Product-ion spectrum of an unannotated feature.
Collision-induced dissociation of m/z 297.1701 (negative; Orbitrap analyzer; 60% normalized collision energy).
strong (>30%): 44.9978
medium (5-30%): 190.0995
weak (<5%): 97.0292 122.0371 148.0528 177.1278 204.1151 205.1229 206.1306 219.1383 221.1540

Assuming [M+HCOO]-, what neutral mass results? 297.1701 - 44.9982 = 252.1719 Da.
Mass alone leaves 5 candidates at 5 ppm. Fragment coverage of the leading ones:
C10H25ClN4O +0.8 ppm, 100%
C9H25N4O2P +1.5 ppm, 100%
C15H24O3 -2.6 ppm, 100%
Tie-break: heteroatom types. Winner C15H24O3 (-2.6 ppm, RDBE 4); runner-up C10H25ClN4O needs more element kinds.
Taking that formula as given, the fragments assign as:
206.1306 C13H18O2-, loss of C3H7O3
205.1229 C13H17O2-, loss of C3H8O3
190.0995 C12H14O2-, loss of C4H11O3
Q: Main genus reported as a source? Aspergillus
The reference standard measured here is 9alpha,11-Dihydroxydrim-7-en-6-one, C15H24O3, CC1=CC(=O)C2C(C)(C)CCCC2(C)C1(O)CO.
